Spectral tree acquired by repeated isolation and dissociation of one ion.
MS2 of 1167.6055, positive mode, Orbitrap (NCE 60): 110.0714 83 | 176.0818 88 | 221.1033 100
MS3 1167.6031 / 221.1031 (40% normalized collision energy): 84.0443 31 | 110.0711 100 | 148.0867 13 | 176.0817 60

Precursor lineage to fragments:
C56H79N16O12+, minus C46H66N12O10 gives C10H13N4O2+
Precursor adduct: [M+H]+. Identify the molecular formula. C56H78N16O12. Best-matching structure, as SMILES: CCNC(=O)C1CCCN1C(=O)C(CCCN=C(N)N)NC(=O)C(CC(C)C)NC(=O)C(C)NC(=O)C(Cc1ccc(O)cc1)NC(=O)C(CO)NC(=O)C(Cc1c[nH]c2ccccc12)NC(=O)C(Cc1cnc[nH]1)NC(=O)C1CCC(=O)N1. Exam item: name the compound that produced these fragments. Alarelin.
